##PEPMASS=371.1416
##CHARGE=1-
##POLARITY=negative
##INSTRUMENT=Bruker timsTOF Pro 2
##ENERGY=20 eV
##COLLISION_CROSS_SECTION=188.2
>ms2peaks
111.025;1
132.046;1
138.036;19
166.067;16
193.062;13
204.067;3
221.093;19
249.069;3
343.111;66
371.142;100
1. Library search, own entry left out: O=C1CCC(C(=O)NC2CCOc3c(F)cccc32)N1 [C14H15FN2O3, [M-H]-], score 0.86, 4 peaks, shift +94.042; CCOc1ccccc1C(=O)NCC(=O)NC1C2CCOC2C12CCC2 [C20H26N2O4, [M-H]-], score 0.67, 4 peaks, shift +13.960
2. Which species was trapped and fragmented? [M-H]-
3. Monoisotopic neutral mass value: 372.1485
4. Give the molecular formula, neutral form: C20H21FN2O4
5. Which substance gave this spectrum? 2-[(2-ethoxyphenyl)formamido]-N-[(4S)-8-fluoro-3,4-dihydro-2H-1-benzopyran-4-yl]acetamide
6. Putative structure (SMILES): c1cccc(OCC)c1C(=O)NCC(=O)NC1CCOc2c(F)cccc21
